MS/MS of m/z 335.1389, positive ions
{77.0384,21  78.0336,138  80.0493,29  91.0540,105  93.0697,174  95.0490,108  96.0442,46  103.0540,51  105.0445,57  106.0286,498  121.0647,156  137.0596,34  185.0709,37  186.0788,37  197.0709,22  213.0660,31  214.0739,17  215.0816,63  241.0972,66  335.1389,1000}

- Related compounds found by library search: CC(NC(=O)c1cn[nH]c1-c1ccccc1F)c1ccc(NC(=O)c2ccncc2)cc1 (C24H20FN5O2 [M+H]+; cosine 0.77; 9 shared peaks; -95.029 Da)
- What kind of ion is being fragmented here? [M+H]+
- State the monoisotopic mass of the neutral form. 334.1317
- What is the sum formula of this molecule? C20H18N2O3
- Give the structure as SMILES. O=C(Nc1cccc(OCCOc2ccccc2)c1)c1cccnc1
- Which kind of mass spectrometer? Orbitrap ID-X
- CE: stepped or merged NCE 20/45/60
